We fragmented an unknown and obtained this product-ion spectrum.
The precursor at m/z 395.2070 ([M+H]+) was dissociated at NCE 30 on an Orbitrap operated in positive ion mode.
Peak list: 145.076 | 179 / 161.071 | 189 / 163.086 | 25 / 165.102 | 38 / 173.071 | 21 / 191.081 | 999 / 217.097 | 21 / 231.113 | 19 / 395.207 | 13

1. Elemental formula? C22H26N4O3
2. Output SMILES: Cc1ccc(N2CCCC(NC(=O)c3cccnc3N3CCOCC3)C2=O)cc1
